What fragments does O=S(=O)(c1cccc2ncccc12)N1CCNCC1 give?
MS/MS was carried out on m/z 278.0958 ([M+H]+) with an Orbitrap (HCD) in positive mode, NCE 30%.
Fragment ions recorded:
278.0959 0.29 (C13H16N3O2S+)
146.0597 0.06
130.0649 0.03 (C9H8N+)
86.0835 1.00 (C4H10N2+)
85.0757 0.93 (C4H9N2+)
83.0600 0.05 (C4H7N2+)
57.0571 0.07 (C3H7N+)
44.0494 0.11 (C2H6N+)
